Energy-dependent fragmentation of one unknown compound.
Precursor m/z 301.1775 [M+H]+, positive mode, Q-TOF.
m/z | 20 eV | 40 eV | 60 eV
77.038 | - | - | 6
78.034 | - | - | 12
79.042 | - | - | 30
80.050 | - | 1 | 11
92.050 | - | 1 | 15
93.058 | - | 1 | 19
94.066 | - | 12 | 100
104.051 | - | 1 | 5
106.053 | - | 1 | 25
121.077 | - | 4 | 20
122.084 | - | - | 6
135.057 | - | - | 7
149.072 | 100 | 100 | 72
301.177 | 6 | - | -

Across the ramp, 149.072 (C8H9N2O+) is the base peak at the low end and 94.066 (C6H8N+) at the high end.
- Which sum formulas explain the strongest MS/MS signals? 149.072 C8H9N2O+; 121.077 C7H9N2+; 106.053 C6H6N2+; 94.066 C6H8N+; 93.058 C6H7N+; 92.050 C6H6N+; 80.050 C5H6N+; 79.042 C5H5N+
- Deduce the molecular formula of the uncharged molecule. C15H20N6O
- Compound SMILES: CN(C)c1ccc(C(=O)N2CCCCC2c2nc[nH]n2)cn1
